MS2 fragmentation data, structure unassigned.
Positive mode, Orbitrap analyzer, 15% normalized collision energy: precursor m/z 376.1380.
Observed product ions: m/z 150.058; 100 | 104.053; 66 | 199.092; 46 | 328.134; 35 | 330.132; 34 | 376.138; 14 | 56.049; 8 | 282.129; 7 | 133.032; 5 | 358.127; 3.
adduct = [M+H]+
neutral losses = CH2O2 (formic acid (or H2O + CO)) to 330.132, CH4S (methanethiol) to 328.134
formula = C20H22FNO3S
smiles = CSCCC(NC(=O)C(C)c1ccc(-c2ccccc2)c(F)c1)C(=O)O
name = Flurbiprofen L-methionine
